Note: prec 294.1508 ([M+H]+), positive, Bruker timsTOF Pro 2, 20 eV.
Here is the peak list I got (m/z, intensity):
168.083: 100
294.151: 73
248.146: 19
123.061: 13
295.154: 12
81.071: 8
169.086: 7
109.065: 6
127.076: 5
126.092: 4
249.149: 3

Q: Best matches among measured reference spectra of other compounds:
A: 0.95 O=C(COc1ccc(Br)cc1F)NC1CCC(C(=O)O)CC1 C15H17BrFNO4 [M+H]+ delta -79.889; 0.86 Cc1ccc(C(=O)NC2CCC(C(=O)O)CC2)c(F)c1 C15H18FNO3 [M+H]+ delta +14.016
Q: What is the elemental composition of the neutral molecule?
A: C16H20FNO3
Q: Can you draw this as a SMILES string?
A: Cc1ccc(F)c(CC(=O)NC2CCC(C(=O)O)CC2)c1
